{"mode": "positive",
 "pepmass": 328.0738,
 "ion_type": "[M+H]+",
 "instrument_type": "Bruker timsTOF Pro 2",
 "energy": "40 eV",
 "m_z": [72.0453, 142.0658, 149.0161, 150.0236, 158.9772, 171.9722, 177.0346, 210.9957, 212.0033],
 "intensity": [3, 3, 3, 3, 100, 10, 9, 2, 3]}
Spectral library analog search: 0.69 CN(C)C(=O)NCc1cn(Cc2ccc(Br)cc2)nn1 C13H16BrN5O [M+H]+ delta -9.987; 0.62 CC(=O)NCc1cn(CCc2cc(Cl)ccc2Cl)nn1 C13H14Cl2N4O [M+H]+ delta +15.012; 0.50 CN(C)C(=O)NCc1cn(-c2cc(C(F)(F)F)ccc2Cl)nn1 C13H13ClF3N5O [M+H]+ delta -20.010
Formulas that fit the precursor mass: C10H16Cl2FN5O2 (0.0 ppm), C13H15Cl2N5O (+3.5 ppm), C7H16ClF2N3O7 (+6.2 ppm), C10H19Cl2N5OS (-6.8 ppm), C11H10F5N3O3 (+7.0 ppm); 79 CHNOPSFCl formulas within 10 ppm
Elemental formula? C13H15Cl2N5O
RDBE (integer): 8
Enter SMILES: c1(Cl)cccc(Cl)c1Cn1cc(CNC(=O)N(C)C)nn1
